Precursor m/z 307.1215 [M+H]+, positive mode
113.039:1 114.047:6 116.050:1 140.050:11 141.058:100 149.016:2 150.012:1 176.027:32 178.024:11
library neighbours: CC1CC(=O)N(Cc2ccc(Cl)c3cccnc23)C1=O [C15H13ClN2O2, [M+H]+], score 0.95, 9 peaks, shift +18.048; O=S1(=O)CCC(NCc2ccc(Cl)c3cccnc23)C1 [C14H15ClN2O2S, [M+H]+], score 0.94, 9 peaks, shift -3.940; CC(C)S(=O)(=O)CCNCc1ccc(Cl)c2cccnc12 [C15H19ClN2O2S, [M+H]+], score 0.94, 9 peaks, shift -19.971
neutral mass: 306.1135
formula: C16H19ClN2O2
fragments: 176.027 C10H7ClN+; 141.058 C10H7N+; 140.050 C10H6N+
groups: alcohol, methoxy, tertiary amine, benzene ring, pyridine, pyrrolidine, aryl chloride
name: [(2S,4S)-1-[(6-chloroquinolin-8-yl)methyl]-4-methoxypyrrolidin-2-yl]methanol
smiles: COC1CC(CO)N(Cc2cc(Cl)cc3cccnc23)C1
instrument: Bruker timsTOF Pro 2
collision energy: 60 eV
ccs: 165.9
